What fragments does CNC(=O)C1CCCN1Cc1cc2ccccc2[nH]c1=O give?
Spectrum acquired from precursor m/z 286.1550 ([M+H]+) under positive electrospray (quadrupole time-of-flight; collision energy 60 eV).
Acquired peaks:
W, below 5%: 156.044 [C10H6NO+]
M, 5-30%: 77.039 [C6H5+],115.055,128.050 [C9H6N+],132.045,158.061 [C10H8NO+]
S, above 30% of base peak: 103.055,130.066 [C9H8N+]
